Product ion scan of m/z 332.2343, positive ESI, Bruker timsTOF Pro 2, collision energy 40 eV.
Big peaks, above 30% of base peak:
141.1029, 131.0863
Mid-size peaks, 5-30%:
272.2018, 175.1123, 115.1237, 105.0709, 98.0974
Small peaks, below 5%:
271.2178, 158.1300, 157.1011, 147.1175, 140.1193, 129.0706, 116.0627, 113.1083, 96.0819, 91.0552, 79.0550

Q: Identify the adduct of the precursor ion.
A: [M+H]+
Q: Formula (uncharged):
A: C19H29N3O2
Q: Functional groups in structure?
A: amide; urea; benzene ring; piperidine
Q: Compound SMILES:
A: Cc1ccc(CCCCC(=O)N2CCCCC2CNC(N)=O)cc1
